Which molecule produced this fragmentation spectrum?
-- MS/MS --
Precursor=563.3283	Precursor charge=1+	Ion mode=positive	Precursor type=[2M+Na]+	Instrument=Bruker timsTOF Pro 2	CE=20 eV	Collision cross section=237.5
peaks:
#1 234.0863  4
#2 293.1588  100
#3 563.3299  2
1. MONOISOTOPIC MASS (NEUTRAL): 270.1692
2. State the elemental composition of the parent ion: C24H44N8NaO6+
3. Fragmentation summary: 293.1588 C12H22N4NaO3+
4. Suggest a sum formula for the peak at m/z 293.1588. C12H22N4NaO3+
5. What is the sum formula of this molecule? C12H22N4O3
6. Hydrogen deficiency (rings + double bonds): 4
7. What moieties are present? amide, lactam, imide, tertiary amine, urea
8. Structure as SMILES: C1(N(C)C(C)C(=O)NC(=O)NC(C)C)CCNC1=O
